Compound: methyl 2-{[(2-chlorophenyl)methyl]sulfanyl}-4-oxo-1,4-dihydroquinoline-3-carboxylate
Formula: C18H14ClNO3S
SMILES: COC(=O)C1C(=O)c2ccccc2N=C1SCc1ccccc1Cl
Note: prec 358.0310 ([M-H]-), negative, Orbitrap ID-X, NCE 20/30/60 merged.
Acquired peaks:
147.0136   21
158.0598   9 "C10H8NO-"
174.0546   10 "C10H8NO2-"
175.0082   29
188.0160   11
189.0238   91
201.9951   7 "C10H4NO2S-"
202.0494   12 "C11H8NO3-"
221.0135   11
233.0134   10
290.0261   15 "C17H8NO2S-"
358.0284   100 "C18H13ClNO3S-"
